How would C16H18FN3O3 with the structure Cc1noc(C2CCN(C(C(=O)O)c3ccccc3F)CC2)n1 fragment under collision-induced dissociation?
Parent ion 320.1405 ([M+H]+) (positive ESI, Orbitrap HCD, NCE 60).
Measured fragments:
168.1129 5
153.0343 4
136.0553 4
133.0279 4
125.0394 64
112.0753 6
109.0445 16
105.0331 4
97.0445 100
95.0488 12
84.0805 14
83.0236 5
82.0648 17
80.0491 4
77.0382 4
56.0492 5
